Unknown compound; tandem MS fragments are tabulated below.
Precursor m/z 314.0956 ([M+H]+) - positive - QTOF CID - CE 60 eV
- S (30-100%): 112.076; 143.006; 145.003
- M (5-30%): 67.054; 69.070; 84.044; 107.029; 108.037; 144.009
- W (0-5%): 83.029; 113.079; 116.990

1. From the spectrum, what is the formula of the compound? C15H17ClFNO3
2. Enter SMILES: COC(=O)C1CCC(NC(=O)Cc2c(F)cccc2Cl)C1
